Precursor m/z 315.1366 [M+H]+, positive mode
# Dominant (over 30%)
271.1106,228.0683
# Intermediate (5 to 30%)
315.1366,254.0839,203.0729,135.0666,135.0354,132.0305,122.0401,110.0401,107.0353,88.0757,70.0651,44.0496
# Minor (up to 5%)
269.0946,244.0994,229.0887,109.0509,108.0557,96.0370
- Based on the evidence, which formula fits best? C15H15FN6O
- Major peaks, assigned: 271.1106 C13H12FN6+, 254.0839 C13H9FN5+, 228.0683 C11H7FN5+, 88.0757 C4H10NO+, 44.0496 C2H6N+
- Determine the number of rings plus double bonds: 11
- Enter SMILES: Fc1ccc(Nc2nc(N3CCOCC3)c3[nH]cnc3n2)cc1
- Instrument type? Orbitrap ID-X
- Collision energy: NCE 60%
